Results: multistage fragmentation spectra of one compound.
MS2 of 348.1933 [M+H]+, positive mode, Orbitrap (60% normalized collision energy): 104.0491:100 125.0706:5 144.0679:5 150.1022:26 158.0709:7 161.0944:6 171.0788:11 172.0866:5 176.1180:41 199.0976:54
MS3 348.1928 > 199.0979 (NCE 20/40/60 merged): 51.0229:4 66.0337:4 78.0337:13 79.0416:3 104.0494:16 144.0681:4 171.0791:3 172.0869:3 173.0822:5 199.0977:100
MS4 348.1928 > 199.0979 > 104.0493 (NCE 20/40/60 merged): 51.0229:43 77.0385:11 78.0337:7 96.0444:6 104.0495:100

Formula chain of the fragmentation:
C19H22N7+ -(C8H11N3)-> C11H11N4+
Formula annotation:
C19H21N7
What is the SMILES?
CCc1cnc(N2CCN(c3ccc(-c4ccncc4)nn3)CC2)nc1
